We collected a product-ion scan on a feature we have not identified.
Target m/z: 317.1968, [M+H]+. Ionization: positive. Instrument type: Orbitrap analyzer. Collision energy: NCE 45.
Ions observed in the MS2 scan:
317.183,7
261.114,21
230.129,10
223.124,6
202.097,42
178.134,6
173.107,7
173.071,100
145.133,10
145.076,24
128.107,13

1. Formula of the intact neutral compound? C17H24N4O2
2. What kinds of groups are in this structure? amide, tertiary amine, benzene ring, morpholine, imidazole
3. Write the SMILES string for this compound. c1cccc2nc(C)n(CC(=O)NCCCN3CCOCC3)c12
